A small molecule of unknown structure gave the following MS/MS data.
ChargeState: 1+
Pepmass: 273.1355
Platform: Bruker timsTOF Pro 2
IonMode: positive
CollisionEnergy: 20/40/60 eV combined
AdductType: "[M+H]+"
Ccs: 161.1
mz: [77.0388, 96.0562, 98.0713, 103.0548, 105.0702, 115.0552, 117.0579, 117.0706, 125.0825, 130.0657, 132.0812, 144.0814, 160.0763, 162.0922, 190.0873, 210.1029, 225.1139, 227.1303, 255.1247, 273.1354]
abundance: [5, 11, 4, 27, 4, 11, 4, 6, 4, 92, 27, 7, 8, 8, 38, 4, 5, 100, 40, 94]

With [M+H]+ as the ion type, we get M = 273.1355 - 1.0073 = 272.1282.
19 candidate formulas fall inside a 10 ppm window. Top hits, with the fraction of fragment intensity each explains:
C11H17FN4O3 -0.9 ppm, 59%
C14H16N4O2 +3.3 ppm, 100%
C10H21FO7 +4.0 ppm, 36%
C9H22FN2O4P -7.0 ppm, 43%
Highest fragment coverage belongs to C14H16N4O2, which deviates by +3.3 ppm and has RDBE 9.
Main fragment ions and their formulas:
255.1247 C14H15N4O+, loss of water (H2O)
227.1303 C13H15N4+, loss of formic acid (or H2O + CO) (CH2O2)
190.0873 C11H12NO2+, loss of C3H5N3
130.0657 C9H8N+, loss of C5H9N3O2
103.0548 C8H7+, loss of C6H10N4O2
Annotated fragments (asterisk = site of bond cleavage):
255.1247 *C(=O)C1CN(Cc2nc(C)n[nH]2)Cc2ccccc21
227.1303 *C1CN(Cc2nc(C)n[nH]2)Cc2ccccc21
190.0873 *CN1Cc2ccccc2C(C(=O)O)C1
130.0657 *C1CN(*)Cc2ccccc21
Formula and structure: C14H16N4O2; Cc1n[nH]c(CN2Cc3ccccc3C(C(=O)O)C2)n1
